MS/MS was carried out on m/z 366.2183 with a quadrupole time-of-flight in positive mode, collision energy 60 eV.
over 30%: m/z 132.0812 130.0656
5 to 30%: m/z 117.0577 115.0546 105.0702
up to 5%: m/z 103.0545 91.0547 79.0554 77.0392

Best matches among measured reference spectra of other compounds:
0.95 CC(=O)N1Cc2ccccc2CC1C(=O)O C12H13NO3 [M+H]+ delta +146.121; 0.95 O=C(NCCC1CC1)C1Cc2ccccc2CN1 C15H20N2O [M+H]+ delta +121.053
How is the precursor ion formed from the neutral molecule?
[M+H]+
exact_mass_neutral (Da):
365.2103
Possible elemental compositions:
C22H27N3O2 (+1.9 ppm), C17H28ClN7 (+4.2 ppm), C11H27N9O5 (-6.8 ppm), C15H32FN5S2 (+7.4 ppm); 35 CHNOPSFCl formulas within 10 ppm
Best-fit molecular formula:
C22H27N3O2
Determine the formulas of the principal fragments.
132.0812 C9H10N+; 130.0656 C9H8N+; 117.0577 C8H7N+
Elucidated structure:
C1NC(C(=O)Nc2ccc(C)c(NC(=O)C(C)(C)C)c2)Cc2ccccc21
